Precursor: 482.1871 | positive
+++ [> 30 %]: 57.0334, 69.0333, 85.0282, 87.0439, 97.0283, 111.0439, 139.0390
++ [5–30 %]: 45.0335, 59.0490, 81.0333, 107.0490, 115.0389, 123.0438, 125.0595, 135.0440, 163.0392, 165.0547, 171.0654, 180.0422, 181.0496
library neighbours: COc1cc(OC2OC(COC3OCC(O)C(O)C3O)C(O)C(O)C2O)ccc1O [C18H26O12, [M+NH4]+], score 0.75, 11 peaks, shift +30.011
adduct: [M+NH4]+
formula: C19H28O13
class: Carbohydrates and carbohydrate conjugates
smiles: C1(COC2OCC(O)(CO)C2O)OC(Oc2cc(OC)c(O)c(OC)c2)C(O)C(O)C1O
instrument: Orbitrap ID-X
collision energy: NCE 60
